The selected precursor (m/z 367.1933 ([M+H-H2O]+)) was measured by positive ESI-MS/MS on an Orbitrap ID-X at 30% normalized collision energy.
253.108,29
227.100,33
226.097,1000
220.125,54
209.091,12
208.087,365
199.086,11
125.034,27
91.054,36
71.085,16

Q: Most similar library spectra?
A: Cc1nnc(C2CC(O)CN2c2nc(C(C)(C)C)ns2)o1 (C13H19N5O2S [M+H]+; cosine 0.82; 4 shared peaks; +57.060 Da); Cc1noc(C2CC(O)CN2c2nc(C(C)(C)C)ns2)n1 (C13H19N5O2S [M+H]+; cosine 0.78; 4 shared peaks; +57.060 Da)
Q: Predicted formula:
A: C19H25BN4O4
Q: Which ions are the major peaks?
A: 226.097 C13H12N3O+; 208.087 C13H10N3+; 91.054 C7H7+
Q: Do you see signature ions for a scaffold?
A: 91.054 = benzyl/tropylium
Q: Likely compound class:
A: Amino acids, peptides, and analogues
Q: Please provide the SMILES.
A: CC(C)CC(NC(=O)C(Cc1ccccc1)NC(=O)c1cnccn1)B(O)O
Q: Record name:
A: Bortezomib
